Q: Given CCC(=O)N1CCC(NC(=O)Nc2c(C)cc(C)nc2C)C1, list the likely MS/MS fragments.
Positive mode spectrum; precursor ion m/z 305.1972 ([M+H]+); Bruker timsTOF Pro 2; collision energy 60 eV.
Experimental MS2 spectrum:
70.0660:100;
163.0873:64;
173.1076:9
CCS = 247.0
